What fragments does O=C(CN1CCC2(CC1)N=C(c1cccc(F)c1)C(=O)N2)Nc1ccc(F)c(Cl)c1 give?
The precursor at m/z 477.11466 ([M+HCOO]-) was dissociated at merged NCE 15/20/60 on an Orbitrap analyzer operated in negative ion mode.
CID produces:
68.05046:4, 82.02975:2, 96.04544:2, 144.00236:38, 189.04730:4, 201.02403:58, 202.05539:7, 203.06303:5, 213.02417:3, 217.07886:6, 227.03979:7, 230.07397:15, 431.10931:100
